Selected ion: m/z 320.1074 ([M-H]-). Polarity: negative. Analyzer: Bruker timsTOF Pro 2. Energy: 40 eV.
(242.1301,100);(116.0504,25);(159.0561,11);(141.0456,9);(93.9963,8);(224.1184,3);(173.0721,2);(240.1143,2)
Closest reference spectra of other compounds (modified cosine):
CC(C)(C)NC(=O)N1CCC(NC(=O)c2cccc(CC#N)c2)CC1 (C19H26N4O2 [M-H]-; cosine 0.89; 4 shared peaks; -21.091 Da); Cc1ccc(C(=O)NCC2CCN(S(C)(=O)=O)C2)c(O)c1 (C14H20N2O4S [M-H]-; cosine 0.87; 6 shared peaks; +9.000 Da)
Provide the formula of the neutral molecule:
C15H19N3O3S
Major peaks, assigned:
242.1301 C14H16N3O-, 159.0561 C9H7N2O-, 141.0456 C9H5N2-, 116.0504 C8H6N-, 93.9963 CH4NO2S-
Single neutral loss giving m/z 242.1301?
CH2O2S
Structural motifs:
amide; sulfonamide; benzene ring; indole; pyrrolidine
Resolved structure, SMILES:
CS(=O)(=O)N1CCCC1CNC(=O)c1cccc2cc[nH]c12
